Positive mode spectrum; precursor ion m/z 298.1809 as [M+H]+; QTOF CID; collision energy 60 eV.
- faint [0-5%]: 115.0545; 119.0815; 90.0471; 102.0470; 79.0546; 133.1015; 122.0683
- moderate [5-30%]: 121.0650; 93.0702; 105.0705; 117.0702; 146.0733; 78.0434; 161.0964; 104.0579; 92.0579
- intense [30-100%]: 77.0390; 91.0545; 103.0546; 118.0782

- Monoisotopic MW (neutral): 297.1729
- Assign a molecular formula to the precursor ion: C19H24NO2+
- Annotate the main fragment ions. 121.0650 C8H9O+; 118.0782 C9H10+; 103.0546 C8H7+; 91.0545 C7H7+; 77.0390 C6H5+
- Assign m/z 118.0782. C9H10+
- Determine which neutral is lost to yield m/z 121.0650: C11H15NO
- Which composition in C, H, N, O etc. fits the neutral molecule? C19H23NO2
- Which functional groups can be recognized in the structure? amide; phenol; benzene ring
- Which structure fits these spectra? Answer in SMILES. CC(C)(C)c1ccc(C(=O)NCCc2ccc(O)cc2)cc1
